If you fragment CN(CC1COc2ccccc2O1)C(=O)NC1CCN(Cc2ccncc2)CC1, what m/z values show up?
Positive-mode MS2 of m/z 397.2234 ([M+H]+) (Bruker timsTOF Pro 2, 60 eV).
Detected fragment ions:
dominant [> 30 %]: 175.1237 [C11H15N2+] 147.0445 [C9H7O2+] 92.0498 [C6H6N+]
intermediate [5–30 %]: 218.1293 [C12H16N3O+] 149.0579 147.1044 [C10H13N+] 121.0766 [C7H9N2+] 121.0288 [C7H5O2+] 119.0556 106.0650 [C7H8N+] 91.0548 [C7H7+] 80.0498 [C5H6N+]
